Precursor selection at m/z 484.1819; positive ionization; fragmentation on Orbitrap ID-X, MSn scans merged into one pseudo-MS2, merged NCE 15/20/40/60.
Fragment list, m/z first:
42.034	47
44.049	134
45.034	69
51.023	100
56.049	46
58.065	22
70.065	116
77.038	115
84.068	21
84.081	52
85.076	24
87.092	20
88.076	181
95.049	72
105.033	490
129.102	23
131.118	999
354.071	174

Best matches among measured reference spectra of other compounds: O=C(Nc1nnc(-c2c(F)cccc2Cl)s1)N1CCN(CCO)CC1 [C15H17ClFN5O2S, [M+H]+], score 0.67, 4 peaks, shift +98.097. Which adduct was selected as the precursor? [M+H]+. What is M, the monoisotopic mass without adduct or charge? 483.1747. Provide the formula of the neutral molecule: C26H30ClN3O2S. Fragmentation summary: 354.071 C20H17ClNOS+; 131.118 C6H15N2O+; 105.033 C7H5O+; 88.076 C4H10NO+; 44.049 C2H6N+. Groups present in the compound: amide, alcohol, tertiary amine, benzene ring, piperazine, thiophene, aryl chloride. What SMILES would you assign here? CCc1cc(C(c2ccc(Cl)cc2)N2CCN(CCO)CC2)c(NC(=O)c2ccccc2)s1. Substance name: N-(3-{(4-chlorophenyl)[4-(2-hydroxyethyl)piperazin-1-yl]methyl}-5-ethylthiophen-2-yl)benzamide.
